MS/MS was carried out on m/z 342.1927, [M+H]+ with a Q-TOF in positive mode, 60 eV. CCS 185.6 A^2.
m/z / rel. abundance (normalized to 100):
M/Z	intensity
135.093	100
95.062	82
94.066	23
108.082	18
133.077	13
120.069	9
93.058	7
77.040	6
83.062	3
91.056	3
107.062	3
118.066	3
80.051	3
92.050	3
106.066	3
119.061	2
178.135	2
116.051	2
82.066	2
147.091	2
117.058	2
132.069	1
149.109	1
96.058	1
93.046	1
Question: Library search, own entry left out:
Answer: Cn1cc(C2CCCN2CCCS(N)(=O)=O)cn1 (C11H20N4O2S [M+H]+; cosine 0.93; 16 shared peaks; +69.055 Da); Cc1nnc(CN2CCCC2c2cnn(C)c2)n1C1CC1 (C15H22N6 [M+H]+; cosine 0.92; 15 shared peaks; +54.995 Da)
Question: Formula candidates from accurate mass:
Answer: C18H23N5O2 (+0.7 ppm), C14H28FNO7 (+1.3 ppm), C11H28N5O5P (+7.7 ppm); 32 CHNOPSFCl formulas within 10 ppm
Question: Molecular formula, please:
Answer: C18H23N5O2
Question: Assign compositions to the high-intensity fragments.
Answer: 135.093 C8H11N2+, 133.077 C8H9N2+, 108.082 C7H10N+, 95.062 C5H7N2+, 94.066 C6H8N+
Question: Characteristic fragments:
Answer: 77.040 = phenyl
Question: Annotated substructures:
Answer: amide; tertiary amine; benzene ring; pyrrolidine; pyrazole
Question: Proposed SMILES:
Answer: O=C(N)c1ccccc1NC(=O)CN1CCC(Cc2cnn(C)c2)C1
Question: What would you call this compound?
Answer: 2-(2-{3-[(1-methyl-1H-pyrazol-4-yl)methyl]pyrrolidin-1-yl}acetamido)benzamide
